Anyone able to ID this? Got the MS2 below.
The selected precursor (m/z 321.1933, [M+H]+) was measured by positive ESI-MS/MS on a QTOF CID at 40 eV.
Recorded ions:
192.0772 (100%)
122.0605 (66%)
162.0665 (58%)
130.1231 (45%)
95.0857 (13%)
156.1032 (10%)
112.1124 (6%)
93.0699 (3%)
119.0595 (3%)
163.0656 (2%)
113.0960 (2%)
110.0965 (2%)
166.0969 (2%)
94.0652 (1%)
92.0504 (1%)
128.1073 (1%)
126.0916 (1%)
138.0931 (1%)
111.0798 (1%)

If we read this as [M+H]+, the neutral should be 321.1933 - 1.0073 = 320.1860 Da.
Accurate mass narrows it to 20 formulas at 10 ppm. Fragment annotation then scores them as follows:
C14H29N2O4P -1.5 ppm, 77%
C9H24N10OS +1.6 ppm, 81%
C16H24N4O3 +3.7 ppm, 99%
C14H26F2N4S +4.4 ppm, 77%
On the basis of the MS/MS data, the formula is C16H24N4O3 (+3.7 ppm; 7 rings and double bonds).
Interpreting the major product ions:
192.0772 C9H10N3O2+, loss of C7H15NO
162.0665 C8H8N3O+, loss of C8H17NO2
130.1231 C7H16NO+, loss of C9H9N3O2
122.0605 C7H8NO+, loss of C9H17N3O2
95.0857 C7H11+, loss of C9H14N4O3
The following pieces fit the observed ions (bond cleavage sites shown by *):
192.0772 *C(=O)NCc1ncc2c(n1)CCOC2
162.0665 *NCc1ncc2c(n1)CCOC2
130.1231 *N1CC(C)C(C)(CO)C1
122.0605 *C(=O)N1CC(C)C(*)(C)C1
The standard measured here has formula C16H24N4O3 and structure CC1CN(C(=O)NCc2ncc3c(n2)CCOC3)CC1(C)CO.
Remember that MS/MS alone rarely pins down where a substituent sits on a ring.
